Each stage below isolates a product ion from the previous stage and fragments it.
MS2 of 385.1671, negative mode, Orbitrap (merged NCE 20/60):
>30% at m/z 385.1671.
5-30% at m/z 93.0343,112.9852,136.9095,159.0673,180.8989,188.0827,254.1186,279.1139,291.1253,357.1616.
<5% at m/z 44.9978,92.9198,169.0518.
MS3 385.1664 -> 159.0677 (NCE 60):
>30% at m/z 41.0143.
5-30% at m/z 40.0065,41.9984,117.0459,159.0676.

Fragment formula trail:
C23H21N4O2- -(C15H14O2)-> C8H7N4-
What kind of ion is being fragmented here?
[M-H]-
Molecular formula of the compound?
C23H22N4O2
In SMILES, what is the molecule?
CC1(C)CC(=O)C2=C(C1)Nc1nc(-c3ccccc3)nn1C2c1cccc(O)c1
